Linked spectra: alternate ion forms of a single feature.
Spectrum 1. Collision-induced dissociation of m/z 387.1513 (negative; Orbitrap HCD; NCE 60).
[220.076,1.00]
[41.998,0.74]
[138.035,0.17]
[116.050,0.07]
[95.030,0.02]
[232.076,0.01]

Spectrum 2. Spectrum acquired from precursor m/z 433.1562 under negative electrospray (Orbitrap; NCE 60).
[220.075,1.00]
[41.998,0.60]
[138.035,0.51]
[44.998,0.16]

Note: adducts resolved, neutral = 388.1586 from 387.1513 as [M-H]-, 388.1580 from 433.1562 as [M+HCOO]-.
Formula: C24H21FN2O2
Fragments: from the [M+HCOO]- precursor, 138.035 C10H4N-, 41.998 CNO-
Smiles: COc1ccc(C(CNC(=O)c2ccc(F)cc2)c2c[nH]c3ccccc23)cc1
Name: 4-fluoro-N-[2-(1H-indol-3-yl)-2-(4-methoxyphenyl)ethyl]benzamide
